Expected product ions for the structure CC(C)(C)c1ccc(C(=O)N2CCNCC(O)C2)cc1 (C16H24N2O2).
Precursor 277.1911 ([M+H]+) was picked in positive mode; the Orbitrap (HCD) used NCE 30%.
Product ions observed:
>30% | 161.0962 [C11H13O+] 204.1386 [C13H18NO+] 99.0917 [C5H11N2+]
5-30% | 259.1810 [C16H23N2O+]
<5% | 82.0651 [C5H8N+] 277.1918 [C16H25N2O2+] 70.0651 [C4H8N+] 56.0495 [C3H6N+]
